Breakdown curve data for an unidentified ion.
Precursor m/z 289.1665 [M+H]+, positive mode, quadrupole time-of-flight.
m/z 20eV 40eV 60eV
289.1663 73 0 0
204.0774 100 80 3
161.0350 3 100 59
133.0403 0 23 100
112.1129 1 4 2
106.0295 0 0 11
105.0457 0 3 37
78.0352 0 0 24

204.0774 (C10H10N3O2+) dominates at low energy and 133.0403 (C7H5N2O+) at high energy.
FRAGMENTS	204.0774 C10H10N3O2+, 161.0350 C8H5N2O2+, 133.0403 C7H5N2O+, 105.0457 C6H5N2+
FORMULA	C15H20N4O2
SMILES	Nc1nc2cc(C(=O)NCCN3CCCCC3)ccc2o1
